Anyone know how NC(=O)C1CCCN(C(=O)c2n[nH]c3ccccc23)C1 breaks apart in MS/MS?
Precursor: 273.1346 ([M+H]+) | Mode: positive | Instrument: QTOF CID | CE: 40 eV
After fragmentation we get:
+++ (>30%): 145.0404
++ (5-30%): 112.0760	117.0454	90.0341
+ (<5%): 84.0812	89.0387
